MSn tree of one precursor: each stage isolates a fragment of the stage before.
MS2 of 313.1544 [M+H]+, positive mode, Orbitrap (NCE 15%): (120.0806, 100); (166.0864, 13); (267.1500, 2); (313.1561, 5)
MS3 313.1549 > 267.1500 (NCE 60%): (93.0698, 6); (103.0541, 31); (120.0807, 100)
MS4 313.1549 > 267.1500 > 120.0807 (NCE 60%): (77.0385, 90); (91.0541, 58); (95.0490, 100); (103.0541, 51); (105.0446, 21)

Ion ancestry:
C18H21N2O3+ -(CH2O2)-> C17H19N2O+ -(C9H9NO)-> C8H10N+
FORMULA: C18H20N2O3
NAME: H-phe-phe-oh
SMILES: NC(Cc1ccccc1)C(=O)NC(Cc1ccccc1)C(=O)O
